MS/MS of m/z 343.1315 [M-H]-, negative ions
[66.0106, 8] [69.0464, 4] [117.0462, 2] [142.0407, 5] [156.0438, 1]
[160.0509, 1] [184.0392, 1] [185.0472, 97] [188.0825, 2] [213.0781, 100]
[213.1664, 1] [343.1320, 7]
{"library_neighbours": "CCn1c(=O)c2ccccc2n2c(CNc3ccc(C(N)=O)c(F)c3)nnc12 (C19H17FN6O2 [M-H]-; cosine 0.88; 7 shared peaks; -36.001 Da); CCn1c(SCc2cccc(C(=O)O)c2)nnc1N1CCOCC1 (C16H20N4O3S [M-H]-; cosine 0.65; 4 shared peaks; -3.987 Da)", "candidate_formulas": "C19H16N6O (+0.6 ppm), C11H20N8O3S (+2.5 ppm), C21H22F2S (-6.5 ppm), C12H21N6O4P (+7.5 ppm), C9H19F3N8OS (+9.6 ppm); 69 CHNOPSFCl formulas within 10 ppm", "formula": "C19H16N6O", "precursor_ion": "C19H15N6O-", "fragments": "213.0781 C11H9N4O-, 185.0472 C9H5N4O-", "smiles": "CCn1c(=O)c2ccccc2n2c(CNc3ccc(C#N)cc3)nnc12", "instrument": "Bruker timsTOF Pro 2", "collision_energy": "stepped 20/40/60 eV", "ccs": "183.7"}
